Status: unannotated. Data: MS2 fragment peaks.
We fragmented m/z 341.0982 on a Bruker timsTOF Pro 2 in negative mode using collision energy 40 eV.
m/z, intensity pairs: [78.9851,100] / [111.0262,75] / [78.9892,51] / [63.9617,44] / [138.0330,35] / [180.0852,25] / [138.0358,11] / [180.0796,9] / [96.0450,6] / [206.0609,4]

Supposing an [M-H]- ion, M works out to 341.0982 + 1.0073 = 342.1055 Da.
88 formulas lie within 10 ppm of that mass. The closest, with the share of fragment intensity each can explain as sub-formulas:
C15H19FN2O4S +1.5 ppm, 99%
C12H20F2N2O5S -1.8 ppm, 99%
C9H23N6O2PS2 -2.0 ppm, 85%
C10H20ClFN6O2S +4.0 ppm, 100%
C9H20FN6O3PS +4.5 ppm, 100%
Spectrum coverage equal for C15H19FN2O4S and C10H20ClFN6O2S. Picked C15H19FN2O4S, +1.5 ppm, RDBE 7.
Product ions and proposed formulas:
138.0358 C7H5FNO-, loss of C8H13NO3S
111.0262 C6H4FO-, loss of C9H14N2O3S
96.0450 C5H6NO-, loss of C10H12FNO3S
78.9851 CH3O2S-, loss of C14H15FN2O2
63.9617 O2S-, loss of C15H18FN2O2
Fragment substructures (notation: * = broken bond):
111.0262 *Oc1ccc(F)cc1*
Answer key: 3-(1,1-dioxo-1lambda6-thiolan-3-yl)-1-(7-fluoro-2,3,4,5-tetrahydro-1-benzoxepin-5-yl)urea (C15H19FN2O4S); SMILES C1COc2ccc(F)cc2C(NC(=O)NC2CCS(=O)(=O)C2)C1
